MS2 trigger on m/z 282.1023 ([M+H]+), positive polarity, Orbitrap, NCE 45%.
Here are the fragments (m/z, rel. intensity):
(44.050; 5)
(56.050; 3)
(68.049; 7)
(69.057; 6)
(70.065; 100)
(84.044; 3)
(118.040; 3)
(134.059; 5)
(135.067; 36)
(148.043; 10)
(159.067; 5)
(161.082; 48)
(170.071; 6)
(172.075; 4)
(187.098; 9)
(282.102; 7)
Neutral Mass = 281.0946
Formula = C11H15N5O2S
Smiles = CS(=O)(=O)NC1CC(Nc2ncnc3[nH]ccc23)C1
